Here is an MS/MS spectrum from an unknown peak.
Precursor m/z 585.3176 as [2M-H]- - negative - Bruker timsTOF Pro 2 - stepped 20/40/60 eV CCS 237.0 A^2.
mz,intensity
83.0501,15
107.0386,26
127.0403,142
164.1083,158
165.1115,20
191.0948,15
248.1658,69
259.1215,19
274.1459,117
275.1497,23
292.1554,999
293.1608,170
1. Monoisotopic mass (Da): 293.1627
2. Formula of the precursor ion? C32H45N2O8-
3. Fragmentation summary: 292.1554 C16H22NO4-; 164.1083 C10H14NO-; 127.0403 C6H7O3-
4. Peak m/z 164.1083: C10H14NO-
5. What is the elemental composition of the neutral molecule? C16H23NO4
6. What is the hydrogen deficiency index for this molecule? 6
7. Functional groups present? carboxylic acid, amide, benzene ring
8. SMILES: C(C)C(C)Oc1cccc(NC(=O)CC(C)(C)C(=O)O)c1
9. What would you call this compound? 3-{[3-(butan-2-yloxy)phenyl]carbamoyl}-2,2-dimethylpropanoic acid
